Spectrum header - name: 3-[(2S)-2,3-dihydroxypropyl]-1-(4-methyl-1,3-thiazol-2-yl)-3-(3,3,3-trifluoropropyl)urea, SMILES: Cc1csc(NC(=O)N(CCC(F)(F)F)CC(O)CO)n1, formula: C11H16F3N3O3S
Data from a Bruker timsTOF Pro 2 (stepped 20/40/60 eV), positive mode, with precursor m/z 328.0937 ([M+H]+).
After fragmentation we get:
141.0122 : 999 (C5H5N2OS+), 188.0898 : 586 (C6H13F3NO2+), 115.0328 : 127 (C4H7N2S+), 126.0529 : 114 (C4H7F3N+), 152.0686 : 79 (C6H9F3N+), 114.0011 : 75, 143.0081 : 50, 328.0940 : 42 (C11H17F3N3O3S+), 73.0110 : 38, 170.0790 : 38 (C6H11F3NO+)
Collision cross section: 168.6
